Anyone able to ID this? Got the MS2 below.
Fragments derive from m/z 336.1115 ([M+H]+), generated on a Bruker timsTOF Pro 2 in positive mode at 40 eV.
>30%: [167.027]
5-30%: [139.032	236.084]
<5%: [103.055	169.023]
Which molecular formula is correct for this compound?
C16H18ClN3O3
What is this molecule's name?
2-chloro-4,5-dimethyl-N-[(3S,4S)-4-(1H-pyrazol-4-yloxy)oxolan-3-yl]benzamide
Assigned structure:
Cc1cc(Cl)c(C(=O)NC2COCC2Oc2cn[nH]c2)cc1C
